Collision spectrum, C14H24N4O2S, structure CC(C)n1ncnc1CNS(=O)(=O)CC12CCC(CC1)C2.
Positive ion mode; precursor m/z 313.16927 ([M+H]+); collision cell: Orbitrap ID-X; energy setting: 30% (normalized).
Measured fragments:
strong (>30%): 67.05404 [C5H7+] 109.10097 [C8H13+] 271.12227 [C11H19N4O2S+] 313.16918 [C14H25N4O2S+]
medium (5-30%): 138.12754 190.13372 207.16042
weak (<5%): 81.06967 [C6H9+] 97.05068 [C3H5N4+] 112.08671 [C5H10N3+] 124.08673 [C6H10N3+] 208.14443
